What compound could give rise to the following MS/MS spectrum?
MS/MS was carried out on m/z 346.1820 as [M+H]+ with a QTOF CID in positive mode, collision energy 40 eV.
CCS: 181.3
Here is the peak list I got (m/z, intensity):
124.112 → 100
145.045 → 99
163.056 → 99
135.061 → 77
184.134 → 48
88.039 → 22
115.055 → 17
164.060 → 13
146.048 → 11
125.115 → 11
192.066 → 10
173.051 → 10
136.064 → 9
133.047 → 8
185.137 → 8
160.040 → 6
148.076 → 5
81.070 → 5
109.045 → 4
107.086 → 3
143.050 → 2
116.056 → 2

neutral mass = 345.1740
fragments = 163.056 C10H8FO+; 145.045 C10H6F+; 124.112 C8H14N+
formula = C20H24FNO3
smiles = C1CCCC2CC(C(=O)OC)N(C(=O)C3CC3c3ccc(F)cc3)C12
